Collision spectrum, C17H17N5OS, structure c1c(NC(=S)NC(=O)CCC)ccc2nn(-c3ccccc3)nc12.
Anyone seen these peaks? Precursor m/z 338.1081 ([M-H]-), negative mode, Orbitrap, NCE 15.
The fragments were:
86.0605 100 [C4H8NO-]; 338.1071 46 [C17H16N5OS-]; 279.1239 35
57.9751 24 [CNS-]; 234.0773 19; 209.0821 8 [C12H9N4-]
268.0650 6 [C13H10N5S-]
